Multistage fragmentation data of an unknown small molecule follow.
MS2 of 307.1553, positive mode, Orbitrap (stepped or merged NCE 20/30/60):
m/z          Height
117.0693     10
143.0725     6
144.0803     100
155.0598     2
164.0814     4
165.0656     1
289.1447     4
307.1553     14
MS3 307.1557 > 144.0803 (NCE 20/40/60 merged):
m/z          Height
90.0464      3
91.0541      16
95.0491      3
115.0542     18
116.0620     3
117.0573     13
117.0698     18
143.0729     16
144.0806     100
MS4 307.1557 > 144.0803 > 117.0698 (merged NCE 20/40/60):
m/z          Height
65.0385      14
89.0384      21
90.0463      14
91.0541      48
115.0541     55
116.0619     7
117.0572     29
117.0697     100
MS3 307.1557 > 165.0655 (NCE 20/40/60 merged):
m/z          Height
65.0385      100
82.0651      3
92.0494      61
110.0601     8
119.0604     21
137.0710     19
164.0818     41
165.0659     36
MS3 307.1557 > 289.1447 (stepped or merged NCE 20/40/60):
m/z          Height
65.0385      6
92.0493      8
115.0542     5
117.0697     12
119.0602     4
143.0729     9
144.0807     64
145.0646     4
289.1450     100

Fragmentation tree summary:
C18H19N4O+ -(C8H9N3O)-> C10H10N+ -(CHN)-> C9H9+
C18H19N4O+ -(H2O)-> C18H17N4+
Adduct	[M+H]+
Formula	C18H18N4O
Smiles	O=C(NCCc1c[nH]c2ccccc12)c1cc(C2CC2)ncn1
Name	6-Cyclopropyl-N-[2-(1H-indol-3-yl)ethyl]pyrimidine-4-carboxamide
